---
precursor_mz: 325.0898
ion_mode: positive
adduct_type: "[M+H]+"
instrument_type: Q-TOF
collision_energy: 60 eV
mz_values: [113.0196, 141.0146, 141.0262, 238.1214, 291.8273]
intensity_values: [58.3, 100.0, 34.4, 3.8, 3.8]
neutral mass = 324.0823
formula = C17H10F2N4O
name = N-[1-(4-cyanophenyl)-1H-pyrazol-5-yl]-2,4-difluorobenzamide
smiles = N#Cc1ccc(-n2nccc2NC(=O)c2ccc(F)cc2F)cc1
